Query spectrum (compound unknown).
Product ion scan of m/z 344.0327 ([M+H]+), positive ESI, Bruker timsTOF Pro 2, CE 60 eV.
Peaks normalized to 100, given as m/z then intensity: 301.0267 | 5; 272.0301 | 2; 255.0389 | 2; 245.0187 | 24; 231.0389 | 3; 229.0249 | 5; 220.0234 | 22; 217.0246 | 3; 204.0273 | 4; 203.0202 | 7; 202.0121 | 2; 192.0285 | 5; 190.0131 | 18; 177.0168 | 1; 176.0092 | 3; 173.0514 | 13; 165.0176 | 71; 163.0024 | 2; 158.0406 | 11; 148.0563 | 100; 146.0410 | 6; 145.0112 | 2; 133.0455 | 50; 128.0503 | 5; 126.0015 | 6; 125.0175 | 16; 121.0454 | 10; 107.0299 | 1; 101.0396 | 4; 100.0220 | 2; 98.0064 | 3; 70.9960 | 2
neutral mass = 343.0249
fragments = 245.0187 C12H6FN2OS+
formula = C16H10FN3OS2
smiles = Cc1csc(-c2nc3cc(-c4ccc(F)cc4)sc3c(=O)[nH]2)n1
